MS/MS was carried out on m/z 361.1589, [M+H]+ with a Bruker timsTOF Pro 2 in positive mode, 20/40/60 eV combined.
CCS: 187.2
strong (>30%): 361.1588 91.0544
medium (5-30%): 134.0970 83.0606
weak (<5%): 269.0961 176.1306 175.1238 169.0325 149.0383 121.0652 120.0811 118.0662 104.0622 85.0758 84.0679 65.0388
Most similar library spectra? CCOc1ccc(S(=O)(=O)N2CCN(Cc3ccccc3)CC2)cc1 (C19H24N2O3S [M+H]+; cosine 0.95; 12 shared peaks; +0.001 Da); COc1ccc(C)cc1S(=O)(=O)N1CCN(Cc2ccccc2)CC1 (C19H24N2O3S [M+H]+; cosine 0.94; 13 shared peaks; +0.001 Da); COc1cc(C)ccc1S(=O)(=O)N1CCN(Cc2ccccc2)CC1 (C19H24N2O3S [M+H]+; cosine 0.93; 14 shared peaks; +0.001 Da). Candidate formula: C19H24N2O3S. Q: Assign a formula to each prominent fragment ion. 134.0970 C9H12N+, 91.0544 C7H7+, 83.0606 C4H7N2+. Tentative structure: COc1ccc(S(=O)(=O)N2CCN(Cc3ccccc3)CC2)cc1C.
